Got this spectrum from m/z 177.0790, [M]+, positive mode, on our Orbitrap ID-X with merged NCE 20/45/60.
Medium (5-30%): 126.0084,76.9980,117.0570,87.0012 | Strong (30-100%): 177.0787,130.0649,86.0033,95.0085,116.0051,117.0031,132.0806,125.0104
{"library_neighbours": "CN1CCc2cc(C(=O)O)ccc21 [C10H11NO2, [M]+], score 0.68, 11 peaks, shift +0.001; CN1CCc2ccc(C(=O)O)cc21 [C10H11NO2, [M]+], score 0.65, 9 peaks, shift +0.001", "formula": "C10H11NO2", "neutral_losses": "C2H4O2 (acetic acid) to 117.0570", "groups": "carboxylic acid, aniline nitrogen, benzene ring", "smiles": "O=C(O)Cc1ccc2c(c1)NCC2"}
